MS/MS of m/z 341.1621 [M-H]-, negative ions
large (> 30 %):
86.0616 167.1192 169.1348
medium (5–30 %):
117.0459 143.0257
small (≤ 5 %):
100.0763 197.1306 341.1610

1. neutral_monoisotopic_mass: 342.1692
2. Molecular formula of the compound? C18H22N4O3
3. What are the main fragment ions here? 169.1348 C9H17N2O-, 167.1192 C9H15N2O-, 143.0257 C8H3N2O-, 117.0459 C7H5N2-, 86.0616 C4H8NO-
4. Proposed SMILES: CC(C)C(=O)NC1CCCN(C(=O)C(=O)Nc2cccc(C#N)c2)C1
5. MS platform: Bruker timsTOF Pro 2
6. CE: 40 eV
7. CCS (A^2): 184.8
